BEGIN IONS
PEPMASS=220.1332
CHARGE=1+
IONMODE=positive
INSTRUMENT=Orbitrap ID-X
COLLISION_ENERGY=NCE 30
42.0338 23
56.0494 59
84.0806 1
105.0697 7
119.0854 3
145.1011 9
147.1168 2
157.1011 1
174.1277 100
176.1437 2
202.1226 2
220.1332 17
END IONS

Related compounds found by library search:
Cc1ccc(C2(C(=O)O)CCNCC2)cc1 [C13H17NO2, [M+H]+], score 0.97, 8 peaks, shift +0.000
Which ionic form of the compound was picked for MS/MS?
[M+H]+
Which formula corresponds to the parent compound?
C13H17NO2
Structural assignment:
c1ccc(C2(C(=O)O)CCNCC2)cc1C
